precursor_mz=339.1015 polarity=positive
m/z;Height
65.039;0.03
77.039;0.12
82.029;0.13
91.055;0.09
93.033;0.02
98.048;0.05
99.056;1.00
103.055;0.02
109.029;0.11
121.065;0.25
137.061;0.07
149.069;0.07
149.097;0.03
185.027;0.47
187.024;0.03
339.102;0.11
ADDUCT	[M+H]+
NEUTRAL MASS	338.0936
FORMULA	C15H18N2O5S
FRAGMENTS	185.027 C8H9O3S+, 121.065 C8H9O+, 99.056 C4H7N2O+
SMILES	CCOc1ccc(S(=O)(=O)C(C)C(=O)Nc2cc(C)no2)cc1
INSTRUMENT	Bruker timsTOF Pro 2
COLLISION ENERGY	20/40/60 eV combined
CCS	183.3
